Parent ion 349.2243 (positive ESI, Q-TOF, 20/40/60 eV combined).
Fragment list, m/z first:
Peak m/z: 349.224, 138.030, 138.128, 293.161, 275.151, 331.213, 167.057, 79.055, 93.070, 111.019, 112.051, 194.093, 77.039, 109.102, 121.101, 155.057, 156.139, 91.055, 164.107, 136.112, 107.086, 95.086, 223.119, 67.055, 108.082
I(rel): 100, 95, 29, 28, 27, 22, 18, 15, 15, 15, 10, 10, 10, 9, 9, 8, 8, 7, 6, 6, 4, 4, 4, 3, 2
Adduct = [M+H]+
Neutral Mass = 348.2161
Formula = C18H28N4O3
Groups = alcohol; urea; piperidine; pyrimidine
Name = 4-cyclobutyl-4-hydroxy-N-[6-(2-methylpropoxy)pyrimidin-4-yl]piperidine-1-carboxamide
Smiles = CC(C)COc1cc(NC(=O)N2CCC(O)(C3CCC3)CC2)ncn1
